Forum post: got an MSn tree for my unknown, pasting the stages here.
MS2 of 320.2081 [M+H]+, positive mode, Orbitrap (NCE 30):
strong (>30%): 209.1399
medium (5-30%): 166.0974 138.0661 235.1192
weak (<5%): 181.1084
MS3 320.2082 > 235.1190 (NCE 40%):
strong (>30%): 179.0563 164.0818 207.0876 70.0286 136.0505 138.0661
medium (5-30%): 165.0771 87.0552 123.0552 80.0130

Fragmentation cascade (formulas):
C16H26N5O2+ -(C5H11N)-> C11H15N4O2+
1. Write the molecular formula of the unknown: C16H25N5O2
2. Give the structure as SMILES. CCOc1ccc(N2CCN(C(=O)NC3CCCC3)CC2)nn1
